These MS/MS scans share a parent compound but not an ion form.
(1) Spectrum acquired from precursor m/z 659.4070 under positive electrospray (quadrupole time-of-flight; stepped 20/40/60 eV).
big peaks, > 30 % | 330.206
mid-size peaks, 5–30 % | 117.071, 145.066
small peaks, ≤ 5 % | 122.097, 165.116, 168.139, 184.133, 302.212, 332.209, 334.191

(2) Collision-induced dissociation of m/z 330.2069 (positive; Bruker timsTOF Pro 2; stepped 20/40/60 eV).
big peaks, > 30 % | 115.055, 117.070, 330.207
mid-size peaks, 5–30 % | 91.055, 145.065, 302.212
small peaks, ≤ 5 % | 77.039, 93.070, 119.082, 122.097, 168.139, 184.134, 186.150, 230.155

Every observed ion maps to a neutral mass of 329.1999 from 659.4070 as [2M+H]+; 329.1996 from 330.2069 as [M+H]+.
Chemical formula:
C20H27NO3
Fragmentation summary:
from the [M+H]+ precursor, 302.212 C19H28NO2+; 145.065 C10H9O+; 117.070 C9H9+; 115.055 C9H7+; 91.055 C7H7+
Report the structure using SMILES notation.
CCOC1CC(O)C12CCN(C(=O)C1(c3ccccc3)CC1)CC2
